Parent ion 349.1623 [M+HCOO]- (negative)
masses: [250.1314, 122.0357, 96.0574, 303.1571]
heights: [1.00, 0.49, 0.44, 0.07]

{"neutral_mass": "304.1648", "candidate_formulas": "C14H28N2OS2 (-0.7 ppm), C9H20F4N6O (+2.1 ppm), C14H20N6O2 (-2.2 ppm); 21 CHNOPSFCl formulas within 10 ppm", "formula": "C14H20N6O2", "neutral_losses": "CH2O2 (formic acid from the adduct) to 303.1571", "name": "1-[1-(2-cyanoethyl)-5-methyl-1H-pyrazol-3-yl]-3-[(1-methyl-5-oxopyrrolidin-3-yl)methyl]urea", "smiles": "C1C(=O)N(C)CC1CNC(=O)Nc1cc(C)n(CCC#N)n1", "instrument": "Bruker timsTOF Pro 2", "collision_energy": "20/40/60 eV combined", "ccs": "195.0"}
